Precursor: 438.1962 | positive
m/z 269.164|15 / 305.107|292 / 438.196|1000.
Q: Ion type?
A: [M+H]+
Q: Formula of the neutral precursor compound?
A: C23H27N5O2S
Q: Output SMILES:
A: c1(C)cccc(N2CCN(c3ncc(S(=O)(=O)c4ccc(C)c(C)c4)c(N)n3)CC2)c1
Q: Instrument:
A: Orbitrap ID-X
Q: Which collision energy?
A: NCE 20
